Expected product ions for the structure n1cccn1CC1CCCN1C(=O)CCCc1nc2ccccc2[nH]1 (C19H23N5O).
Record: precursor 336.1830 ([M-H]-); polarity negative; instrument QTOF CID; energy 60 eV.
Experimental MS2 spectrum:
DOMINANT [30-100%]: [130.054 [C8H6N2-],131.062 [C8H7N2-]]
INTERMEDIATE [5-30%]: [143.061 [C9H7N2-]]
MINOR [0-5%]: [95.050 [C6H7O-],115.029 [C7H3N2-],117.045 [C7H5N2-]]
CCS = 190.8
